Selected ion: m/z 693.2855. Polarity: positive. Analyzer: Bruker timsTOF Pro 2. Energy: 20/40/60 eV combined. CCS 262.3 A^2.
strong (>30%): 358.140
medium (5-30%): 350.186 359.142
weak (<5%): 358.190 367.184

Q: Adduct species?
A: [2M+Na]+
Q: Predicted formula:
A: C17H17N7O
Q: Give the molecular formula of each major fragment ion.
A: 358.140 C17H17N7NaO+
Q: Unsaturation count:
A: 13
